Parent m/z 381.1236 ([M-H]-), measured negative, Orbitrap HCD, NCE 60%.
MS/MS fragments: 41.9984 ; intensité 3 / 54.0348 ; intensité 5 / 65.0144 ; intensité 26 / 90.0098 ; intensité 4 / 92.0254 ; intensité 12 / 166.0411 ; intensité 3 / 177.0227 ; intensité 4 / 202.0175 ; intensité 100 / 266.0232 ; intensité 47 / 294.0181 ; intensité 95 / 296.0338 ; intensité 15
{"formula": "C19H19ClN6O", "smiles": "c1ccc(Cl)c2cnc(Nc3cnc(C#N)c(OC(C)CN(C)C)n3)cc12"}
